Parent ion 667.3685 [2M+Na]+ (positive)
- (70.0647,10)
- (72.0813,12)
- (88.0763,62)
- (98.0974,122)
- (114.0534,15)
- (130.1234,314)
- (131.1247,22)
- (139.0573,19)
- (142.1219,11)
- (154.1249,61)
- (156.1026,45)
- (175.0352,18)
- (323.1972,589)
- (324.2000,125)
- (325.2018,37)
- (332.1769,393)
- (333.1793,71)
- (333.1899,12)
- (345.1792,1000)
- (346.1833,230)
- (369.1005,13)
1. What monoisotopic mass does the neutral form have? 322.1893
2. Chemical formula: C17H26N2O4
3. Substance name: rac-(2R,7S)-N-[2-(4-hydroxy-3-methoxyphenyl)ethyl]-2,7-dimethyl-1,4-oxazepane-4-carboxamide
4. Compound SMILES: COc1cc(CCNC(=O)N2CCC(C)OC(C)C2)ccc1O
5. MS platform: Bruker timsTOF Pro 2
6. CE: stepped 20/40/60 eV
7. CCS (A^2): 243.6
